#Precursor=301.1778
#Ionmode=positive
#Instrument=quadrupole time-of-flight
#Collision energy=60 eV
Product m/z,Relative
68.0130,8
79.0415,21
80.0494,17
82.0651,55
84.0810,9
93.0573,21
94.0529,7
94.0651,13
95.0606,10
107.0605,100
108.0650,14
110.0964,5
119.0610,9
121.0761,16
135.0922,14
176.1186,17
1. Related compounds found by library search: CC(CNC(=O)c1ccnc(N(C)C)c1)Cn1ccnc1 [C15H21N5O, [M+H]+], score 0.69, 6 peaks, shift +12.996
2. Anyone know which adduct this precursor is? [M+H]+
3. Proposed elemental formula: C15H20N6O
4. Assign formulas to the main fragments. 176.1186 C10H14N3+, 107.0605 C6H7N2+, 93.0573 C6H7N+, 82.0651 C5H8N+, 79.0415 C5H5N+
5. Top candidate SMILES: C(=O)(c1cn(CC)nn1)N1CCN(c2ccncc2)CC1C
